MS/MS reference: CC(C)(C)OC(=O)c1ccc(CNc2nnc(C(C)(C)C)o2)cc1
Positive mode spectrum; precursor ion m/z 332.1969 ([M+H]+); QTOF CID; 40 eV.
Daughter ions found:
107.0494	23
135.0445	100
276.1347	8
CCS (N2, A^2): 193.5
